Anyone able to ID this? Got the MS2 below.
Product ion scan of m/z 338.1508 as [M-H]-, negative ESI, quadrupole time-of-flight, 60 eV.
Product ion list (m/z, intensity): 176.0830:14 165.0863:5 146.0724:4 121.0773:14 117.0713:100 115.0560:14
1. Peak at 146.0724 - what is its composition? C8H8N3-
2. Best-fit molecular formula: C19H21N3O3
3. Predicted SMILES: c1ccccc1C1CN(C(=O)c2n[nH]c3c2CCCC3)CC1C(=O)O
4. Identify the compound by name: rac-(3R,4R)-4-phenyl-1-(4,5,6,7-tetrahydro-1H-indazole-3-carbonyl)pyrrolidine-3-carboxylic acid
